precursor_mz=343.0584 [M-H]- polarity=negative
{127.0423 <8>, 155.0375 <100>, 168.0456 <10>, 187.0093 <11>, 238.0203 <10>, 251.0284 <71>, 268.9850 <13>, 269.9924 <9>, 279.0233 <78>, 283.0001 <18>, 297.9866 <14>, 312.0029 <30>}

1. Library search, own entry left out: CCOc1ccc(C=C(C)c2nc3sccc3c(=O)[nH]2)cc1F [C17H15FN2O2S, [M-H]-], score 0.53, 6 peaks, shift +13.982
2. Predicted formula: C17H16N2O2S2
3. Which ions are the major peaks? 312.0029 C15H8N2O2S2-; 283.0001 C14H7N2OS2-; 279.0233 C15H7N2O2S-; 251.0284 C14H7N2OS-
4. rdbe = 11
5. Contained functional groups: methoxy, thioether, benzene ring, thiophene, pyrimidine
6. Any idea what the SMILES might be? c1(C=C(C)c2nc3sccc3c(=O)[nH]2)ccc(OC)c(SC)c1
7. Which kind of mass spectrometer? Bruker timsTOF Pro 2
8. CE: 60 eV
9. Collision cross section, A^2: 191.5
